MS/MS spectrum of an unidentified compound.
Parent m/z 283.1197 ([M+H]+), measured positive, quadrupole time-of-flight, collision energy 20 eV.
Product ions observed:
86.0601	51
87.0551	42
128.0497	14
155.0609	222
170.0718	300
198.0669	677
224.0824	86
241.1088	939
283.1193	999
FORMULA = C15H14N4O2
SMILES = CC(=O)NC(C)c1nc(-c2ccc3ccccc3n2)no1
